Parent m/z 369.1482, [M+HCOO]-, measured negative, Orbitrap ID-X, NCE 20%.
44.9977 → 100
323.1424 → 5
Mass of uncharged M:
324.1508
Which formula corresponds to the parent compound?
C16H24N2O3S
Structure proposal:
CN(c1ccc(C(=O)NC2CCCCCC2)cc1)S(C)(=O)=O
